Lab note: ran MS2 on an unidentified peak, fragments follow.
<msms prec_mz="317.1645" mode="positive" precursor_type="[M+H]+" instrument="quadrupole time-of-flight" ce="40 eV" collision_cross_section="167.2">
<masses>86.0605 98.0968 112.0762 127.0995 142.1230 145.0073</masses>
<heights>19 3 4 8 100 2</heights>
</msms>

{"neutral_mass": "316.1569", "fragments": "142.1230 C8H16NO+, 112.0762 C6H10NO+, 98.0968 C6H12N+, 86.0605 C4H8NO+", "formula": "C13H24N4O3S", "rdbe": "4", "smiles": "CN(C(C)(C)CN1CCOCC1)S(=O)(=O)c1ccnn1C"}
